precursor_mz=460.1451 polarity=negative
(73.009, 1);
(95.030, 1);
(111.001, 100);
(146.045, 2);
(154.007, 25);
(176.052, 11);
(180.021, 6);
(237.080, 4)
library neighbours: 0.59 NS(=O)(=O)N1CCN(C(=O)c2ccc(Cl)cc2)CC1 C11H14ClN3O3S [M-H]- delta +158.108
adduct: [M+HCOO]-
candidate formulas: C22H23ClFN3O2 (+1.5 ppm), C14H22ClN9O4 (-3.4 ppm), C17H24Cl2FN7 (+3.5 ppm), C19H29NO5S2 (-4.4 ppm), C20H22ClF4N3 (+7.4 ppm); 147 CHNOPSFCl formulas within 10 ppm
formula: C22H23ClFN3O2
smiles: O=C(NC1CC1c1cccc(F)c1)N1CCCN(C(=O)c2ccc(Cl)cc2)CC1
instrument: Bruker timsTOF Pro 2
collision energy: 60 eV
ccs: 210.0
